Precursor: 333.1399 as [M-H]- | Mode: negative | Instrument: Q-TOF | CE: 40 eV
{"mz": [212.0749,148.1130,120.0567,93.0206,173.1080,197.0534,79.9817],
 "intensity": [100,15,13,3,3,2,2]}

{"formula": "C16H22N4O2S", "precursor_ion": "C16H21N4O2S-", "fragments": "212.0749 C10H14NO2S-, 120.0567 C6H6N3-", "smiles": "CCc1ccc(S(=O)(=O)NC2(c3nnc[nH]3)CCC2)cc1CC"}
